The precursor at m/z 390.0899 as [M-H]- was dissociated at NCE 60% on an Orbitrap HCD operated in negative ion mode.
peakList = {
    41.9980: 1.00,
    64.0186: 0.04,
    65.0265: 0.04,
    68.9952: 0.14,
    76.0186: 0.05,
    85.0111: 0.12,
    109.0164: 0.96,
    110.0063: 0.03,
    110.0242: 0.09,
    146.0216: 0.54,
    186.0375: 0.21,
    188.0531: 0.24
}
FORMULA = C19H16F3N3OS
FRAGMENTS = 188.0531 C11H10NS-; 186.0375 C11H8NS-; 41.9980 CNO-
DIAGNOSTIC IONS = 41.9980 = cyanate
GROUPS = amide, benzene ring, pyridine, thiazole, trifluoromethyl
SMILES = Cc1sc(CCNC(=O)c2ccc(C(F)(F)F)nc2)nc1-c1ccccc1
